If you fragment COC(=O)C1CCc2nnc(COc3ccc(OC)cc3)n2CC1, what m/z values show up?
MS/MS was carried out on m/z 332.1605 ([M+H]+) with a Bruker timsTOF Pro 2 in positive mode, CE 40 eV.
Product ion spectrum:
123.0795=100
150.1032=72
122.0717=56
148.0877=17
209.1169=15
82.0532=14
208.1090=13
136.0873=9
